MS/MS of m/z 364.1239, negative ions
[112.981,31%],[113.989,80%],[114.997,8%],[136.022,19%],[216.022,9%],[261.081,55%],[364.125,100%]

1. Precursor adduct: [M-H]-
2. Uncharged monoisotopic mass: 365.1310
3. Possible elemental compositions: C19H19N5OS (+0.4 ppm), C16H25F2NO2S2 (+4.7 ppm), C12H21F5N3O2P (+5.5 ppm); 88 CHNOPSFCl formulas within 10 ppm
4. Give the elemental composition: C19H19N5OS
5. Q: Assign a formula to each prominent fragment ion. 261.081 C12H13N4OS-
6. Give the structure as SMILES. O=C(NCc1nnc(-c2ccccc2)s1)N1CCCC1c1ccncc1
7. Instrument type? Bruker timsTOF Pro 2
8. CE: stepped 20/40/60 eV
9. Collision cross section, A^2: 190.9
